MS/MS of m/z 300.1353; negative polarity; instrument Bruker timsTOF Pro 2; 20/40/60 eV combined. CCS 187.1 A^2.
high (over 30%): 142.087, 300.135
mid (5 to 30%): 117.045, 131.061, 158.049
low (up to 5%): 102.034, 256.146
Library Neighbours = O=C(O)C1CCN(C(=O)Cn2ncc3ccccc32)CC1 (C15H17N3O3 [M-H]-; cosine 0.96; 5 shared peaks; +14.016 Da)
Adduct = [M-H]-
Candidate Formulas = C16H19N3O3 (-0.2 ppm), C14H21F2N3S (+0.5 ppm), C11H19F4N3O2 (+4.1 ppm), C9H24FN5OS2 (+6.5 ppm); 30 CHNOPSFCl formulas within 10 ppm
Formula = C16H19N3O3
Fragments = 256.146 C15H18N3O-; 158.049 C9H6N2O-; 142.087 C7H12NO2-; 131.061 C8H7N2-; 117.045 C7H5N2-
Smiles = CC1CN(C(=O)Cn2ncc3ccccc32)CCC1C(=O)O
